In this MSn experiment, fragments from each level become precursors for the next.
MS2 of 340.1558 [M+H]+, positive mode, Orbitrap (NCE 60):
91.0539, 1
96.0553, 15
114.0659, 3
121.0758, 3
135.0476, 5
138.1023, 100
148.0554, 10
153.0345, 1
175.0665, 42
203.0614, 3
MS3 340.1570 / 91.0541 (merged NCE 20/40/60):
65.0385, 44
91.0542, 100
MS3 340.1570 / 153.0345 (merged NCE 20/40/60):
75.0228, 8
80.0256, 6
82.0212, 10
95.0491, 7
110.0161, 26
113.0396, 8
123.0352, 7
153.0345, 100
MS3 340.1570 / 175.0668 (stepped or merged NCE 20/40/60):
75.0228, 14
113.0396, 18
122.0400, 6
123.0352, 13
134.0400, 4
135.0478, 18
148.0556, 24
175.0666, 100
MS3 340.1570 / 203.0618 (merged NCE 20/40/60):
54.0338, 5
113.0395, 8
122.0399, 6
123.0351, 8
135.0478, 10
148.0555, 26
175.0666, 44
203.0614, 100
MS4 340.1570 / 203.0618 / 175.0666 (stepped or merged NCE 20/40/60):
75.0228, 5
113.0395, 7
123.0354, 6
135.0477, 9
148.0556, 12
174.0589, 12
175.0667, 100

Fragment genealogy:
C18H19FN5O+, minus C8H11N3O gives C10H8FN2+
C18H19FN5O+, minus C7H11N3 gives C11H8FN2O+, minus CO gives C10H8FN2+
1. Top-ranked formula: C18H18FN5O
2. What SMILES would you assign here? O=C(Cc1ccn(-c2ccc(F)cc2)n1)Nc1cc2n(n1)CCCC2
